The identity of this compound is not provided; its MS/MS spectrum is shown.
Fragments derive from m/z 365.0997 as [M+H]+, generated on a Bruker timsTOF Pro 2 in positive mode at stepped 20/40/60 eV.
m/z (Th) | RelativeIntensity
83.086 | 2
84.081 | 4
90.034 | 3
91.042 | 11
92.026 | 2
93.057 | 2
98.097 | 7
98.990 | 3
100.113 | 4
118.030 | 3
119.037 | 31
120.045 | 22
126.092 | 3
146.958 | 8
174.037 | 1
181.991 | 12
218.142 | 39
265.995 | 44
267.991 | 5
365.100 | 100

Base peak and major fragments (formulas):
265.995 C11H8NO3S2+; 218.142 C13H18N2O+; 181.991 C7H4NO3S+; 146.958 C4H3O2S2+; 120.045 C7H6NO+; 119.037 C7H5NO+; 98.097 C6H12N+; 91.042 C6H5N+
Precursor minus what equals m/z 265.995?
C6H13N
Formula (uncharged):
C17H20N2O3S2
Index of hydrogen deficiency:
9
Translate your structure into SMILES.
CC1CCCN(C(=O)c2ccc(NS(=O)(=O)c3cccs3)cc2)C1
